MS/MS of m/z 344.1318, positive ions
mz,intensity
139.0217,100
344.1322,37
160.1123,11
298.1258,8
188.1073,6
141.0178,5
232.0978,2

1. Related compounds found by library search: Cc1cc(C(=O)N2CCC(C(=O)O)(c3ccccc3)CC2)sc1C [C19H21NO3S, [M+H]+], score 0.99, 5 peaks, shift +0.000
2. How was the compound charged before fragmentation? [M+H]+
3. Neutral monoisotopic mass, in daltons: 343.1242
4. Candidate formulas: C11H23ClFN5O2S (+0.1 ppm), C19H21NO3S (+0.9 ppm), C14H24F3NOS2 (-1.8 ppm), C14H21F4NO2S (+4.7 ppm); 64 CHNOPSFCl formulas within 10 ppm
5. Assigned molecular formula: C19H21NO3S
6. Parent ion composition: C19H22NO3S+
7. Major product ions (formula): 298.1258 C18H20NOS+, 160.1123 C11H14N+, 139.0217 C7H7OS+
8. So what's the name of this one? 1-(2,5-dimethylthiophene-3-carbonyl)-4-phenylpiperidine-4-carboxylic acid
9. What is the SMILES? Cc1cc(C(=O)N2CCC(C(=O)O)(c3ccccc3)CC2)c(C)s1
10. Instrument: Bruker timsTOF Pro 2
11. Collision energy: 20 eV
12. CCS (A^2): 183.9
